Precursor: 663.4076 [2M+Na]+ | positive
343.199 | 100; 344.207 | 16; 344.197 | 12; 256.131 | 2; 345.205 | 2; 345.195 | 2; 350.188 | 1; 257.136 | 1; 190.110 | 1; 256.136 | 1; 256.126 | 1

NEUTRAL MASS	320.2100
FORMULA	C18H28N2O3
FRAGMENTS	343.199 C18H28N2NaO3+
SMILES	COc1ccc(CCN2CCCC(O)(CC(=O)N(C)C)C2)cc1
INSTRUMENT	Bruker timsTOF Pro 2
COLLISION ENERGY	stepped 20/40/60 eV
CCS	244.6
